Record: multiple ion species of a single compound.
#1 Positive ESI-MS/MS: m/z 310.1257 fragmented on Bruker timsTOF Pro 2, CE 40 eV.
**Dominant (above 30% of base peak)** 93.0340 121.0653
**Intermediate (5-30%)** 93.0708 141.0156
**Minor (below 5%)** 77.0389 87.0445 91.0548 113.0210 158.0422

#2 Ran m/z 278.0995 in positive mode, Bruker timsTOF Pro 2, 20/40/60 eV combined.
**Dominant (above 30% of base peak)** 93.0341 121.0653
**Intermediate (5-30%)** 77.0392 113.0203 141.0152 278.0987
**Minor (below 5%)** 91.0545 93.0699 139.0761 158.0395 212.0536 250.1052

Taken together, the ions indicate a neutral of 309.1184 from 310.1257 as [M+H]+; 309.1184 from 278.0995 as [M+H-CH3OH]+.
Give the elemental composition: C16H17F2NO3
MS2 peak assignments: from the [M+H]+ precursor, 158.0422 C7H6F2NO+, 141.0156 C7H3F2O+, 121.0653 C8H9O+, 93.0340 C6H5O+
SMILES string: COC(=O)C1C2CCC(C2)C1NC(=O)c1c(F)cccc1F
